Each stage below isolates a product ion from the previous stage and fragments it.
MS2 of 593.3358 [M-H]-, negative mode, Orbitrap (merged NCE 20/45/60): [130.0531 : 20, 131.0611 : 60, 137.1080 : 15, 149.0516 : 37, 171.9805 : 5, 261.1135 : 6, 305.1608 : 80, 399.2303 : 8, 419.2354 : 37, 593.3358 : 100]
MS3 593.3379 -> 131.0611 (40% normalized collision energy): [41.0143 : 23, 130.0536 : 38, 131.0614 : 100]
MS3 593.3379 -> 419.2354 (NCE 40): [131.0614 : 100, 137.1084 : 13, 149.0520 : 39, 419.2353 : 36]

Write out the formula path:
C31H42FN8O3- -(C23H35FN6O3)-> C8H7N2-
C31H42FN8O3- -(C7H14N2O3)-> C24H28FN6-
Which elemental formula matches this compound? C31H43FN8O3. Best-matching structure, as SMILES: NCCOCCOCCNC(=O)Cc1ccc(Nc2nc(NCc3ccc(F)cc3)nc(NCC3CCCCC3)n2)cc1. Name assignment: AP-III-a4.
